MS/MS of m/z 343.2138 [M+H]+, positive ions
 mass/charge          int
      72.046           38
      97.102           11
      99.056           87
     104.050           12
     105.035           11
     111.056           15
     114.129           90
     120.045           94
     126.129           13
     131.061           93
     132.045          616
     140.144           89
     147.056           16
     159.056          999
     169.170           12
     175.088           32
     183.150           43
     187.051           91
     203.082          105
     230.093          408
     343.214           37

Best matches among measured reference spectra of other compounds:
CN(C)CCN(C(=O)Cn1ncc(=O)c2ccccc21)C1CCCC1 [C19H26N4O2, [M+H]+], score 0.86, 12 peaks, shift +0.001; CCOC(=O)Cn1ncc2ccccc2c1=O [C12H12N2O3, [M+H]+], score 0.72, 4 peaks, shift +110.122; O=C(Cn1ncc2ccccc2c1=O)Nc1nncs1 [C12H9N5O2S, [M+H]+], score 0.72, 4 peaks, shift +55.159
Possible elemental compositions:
C19H26N4O2 (+2.8 ppm), C12H23FN10O (+7.3 ppm), C16H32F2O3S (+7.3 ppm); 33 CHNOPSFCl formulas within 10 ppm
Formula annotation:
C19H26N4O2
Fragment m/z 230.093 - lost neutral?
C7H15N
Functional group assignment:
amide, tertiary amine, benzene ring, piperidine
Annotation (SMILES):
CCC1CCCCN1CCNC(=O)Cn1ncc(=O)c2ccccc21
Which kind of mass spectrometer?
Bruker timsTOF Pro 2
Which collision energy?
40 eV
Collision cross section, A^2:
183.1
